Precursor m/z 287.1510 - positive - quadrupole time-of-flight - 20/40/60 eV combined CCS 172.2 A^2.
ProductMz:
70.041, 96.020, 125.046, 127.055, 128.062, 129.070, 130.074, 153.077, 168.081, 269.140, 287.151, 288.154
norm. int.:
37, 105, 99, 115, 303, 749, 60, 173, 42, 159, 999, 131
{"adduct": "[M+H]+", "formula": "C15H18N4O2", "groups": "amide; alcohol; benzene ring", "name": "1-ethyl-N-[(2-hydroxy-2,3-dihydro-1H-inden-2-yl)methyl]-1H-1,2,3-triazole-5-carboxamide", "smiles": "CCn1nncc1C(=O)NCC1(O)Cc2ccccc2C1"}
